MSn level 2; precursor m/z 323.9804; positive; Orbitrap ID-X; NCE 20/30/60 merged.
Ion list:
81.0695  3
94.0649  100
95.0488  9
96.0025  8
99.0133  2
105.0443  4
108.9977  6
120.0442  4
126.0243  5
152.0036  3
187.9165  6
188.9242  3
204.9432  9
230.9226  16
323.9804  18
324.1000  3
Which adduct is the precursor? [M+H]+
Give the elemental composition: C12H10BrN3OS
Candidate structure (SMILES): O=C(NN=Cc1ccc(Br)s1)Nc1ccccc1
